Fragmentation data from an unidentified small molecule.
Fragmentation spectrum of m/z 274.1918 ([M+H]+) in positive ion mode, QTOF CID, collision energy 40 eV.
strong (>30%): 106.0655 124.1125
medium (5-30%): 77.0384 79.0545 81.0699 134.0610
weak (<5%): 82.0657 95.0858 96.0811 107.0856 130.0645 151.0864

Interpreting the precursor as [M+H]+ gives M = 274.1918 - 1.0073, i.e. 273.1845 Da.
For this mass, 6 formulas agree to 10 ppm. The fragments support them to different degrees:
C16H23N3O +1.5 ppm, 100%
C13H24FN3O2 -2.7 ppm, 63%
C14H28NO2P -4.5 ppm, 63%
C9H20FN9 +7.2 ppm, 95%
Anyone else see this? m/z 134.0610 fits C8H8NO+ from C16H23N3O but nothing from C9H20FN9.
Top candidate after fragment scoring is C16H23N3O at +1.5 ppm with RDBE 7.
Sub-formulas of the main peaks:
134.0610 C8H8NO+, loss of C8H16N2
124.1125 C8H14N+, loss of C8H10N2O
106.0655 C7H8N+, loss of C9H16N2O
96.0811 C6H10N+, loss of C10H14N2O
81.0699 C6H9+, loss of C10H15N3O
79.0545 C6H7+, loss of C10H17N3O
77.0384 C6H5+, loss of C10H19N3O
Substructures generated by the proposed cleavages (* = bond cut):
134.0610 *C(=O)c1cc(C)c(C)cn1
124.1125 *C1CCC2(CC1)CC2N
106.0655 *c1cc(C)c(C)cn1
The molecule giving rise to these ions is C1CC2(CCC1NC(=O)c1cc(C)c(C)cn1)CC2N (C16H23N3O).
